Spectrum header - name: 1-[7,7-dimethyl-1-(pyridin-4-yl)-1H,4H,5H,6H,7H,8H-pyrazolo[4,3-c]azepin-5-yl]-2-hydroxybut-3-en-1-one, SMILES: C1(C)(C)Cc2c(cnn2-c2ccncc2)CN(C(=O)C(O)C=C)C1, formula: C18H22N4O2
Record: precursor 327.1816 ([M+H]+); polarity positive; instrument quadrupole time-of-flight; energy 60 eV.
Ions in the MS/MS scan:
79.0418:42[C5H5N+] 93.0575:16[C6H7N+] 94.0653:15[C6H8N+] 95.0603:19[C5H7N2+] 118.0606:11 119.0606:12[C7H7N2+] 131.0609:100 145.0769:27[C9H9N2+] 157.0665:15 158.0718:64[C9H8N3+] 172.0875:44[C10H10N3+] 185.0837:12[C10H9N4+] 198.1038:19[C12H12N3+] 199.0996:26[C11H11N4+] 241.1448:22[C14H17N4+] 243.1601:11[C14H19N4+]
